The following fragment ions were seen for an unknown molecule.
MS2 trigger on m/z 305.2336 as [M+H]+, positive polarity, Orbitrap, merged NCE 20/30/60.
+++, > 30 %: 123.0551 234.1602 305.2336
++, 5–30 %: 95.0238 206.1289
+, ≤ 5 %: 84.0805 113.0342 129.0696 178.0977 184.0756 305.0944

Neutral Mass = 304.2263
Precursor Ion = C17H29N4O+
Diagnostic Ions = 84.0805 = tetrahydropyridinium (piperidine type)
Formula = C17H28N4O
Smiles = CCn1nccc1C(=O)N1CCCCC1CCN1CCCC1
Name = 1-(1-ETHYL-1H-PYRAZOLE-5-CARBONYL)-2-[2-(PYRROLIDIN-1-YL)ETHYL]PIPERIDINE
